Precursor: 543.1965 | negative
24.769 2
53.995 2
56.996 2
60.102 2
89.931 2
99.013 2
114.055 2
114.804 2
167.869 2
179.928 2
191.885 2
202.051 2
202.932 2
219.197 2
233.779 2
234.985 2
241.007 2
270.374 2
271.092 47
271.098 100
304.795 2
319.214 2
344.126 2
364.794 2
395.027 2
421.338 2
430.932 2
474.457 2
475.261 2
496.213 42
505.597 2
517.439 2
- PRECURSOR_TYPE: [2M-H]-
- So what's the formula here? C12H12N6O2
- Substructures: amide, benzene ring
- Elucidated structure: CC(C)(C(N)=O)c1nc(-c2ccc3[nH]nnc3c2)no1
- Which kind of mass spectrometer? Bruker timsTOF Pro 2
- Which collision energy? 20 eV
- CCS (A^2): 274.9
